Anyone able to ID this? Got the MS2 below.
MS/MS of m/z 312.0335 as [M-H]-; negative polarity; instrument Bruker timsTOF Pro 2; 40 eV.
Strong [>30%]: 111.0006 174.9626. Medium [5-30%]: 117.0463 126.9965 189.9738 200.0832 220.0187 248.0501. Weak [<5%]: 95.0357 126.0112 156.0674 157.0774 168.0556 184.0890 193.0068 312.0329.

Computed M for [M-H]-: 312.0335 + 1.0073 = 313.0408
Note: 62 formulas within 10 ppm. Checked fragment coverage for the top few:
C8H13ClFN5O3S -1.2 ppm, 82%
C11H12ClN5O2S +2.4 ppm, 97%
C9H17ClN3O3PS -2.9 ppm, 89%
C10H12N5O3PS +3.0 ppm, 83%
The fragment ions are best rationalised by C11H12ClN5O2S (delta +2.4 ppm, RDBE 8).
Top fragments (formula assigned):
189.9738 C6H5ClNO2S-, loss of C5H6N4
174.9626 C6H4ClO2S-, loss of C5H7N5
111.0006 C6H4Cl-, loss of C5H7N5O2S
These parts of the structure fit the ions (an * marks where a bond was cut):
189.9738 *N(*)S(=O)(=O)c1cccc(Cl)c1
174.9626 *S(=O)(=O)c1cccc(Cl)c1
111.0006 *c1cccc(Cl)c1
Spectrum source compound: O=S(=O)(c1cccc(Cl)c1)N1CCC(c2nn[nH]n2)C1, C11H12ClN5O2S.
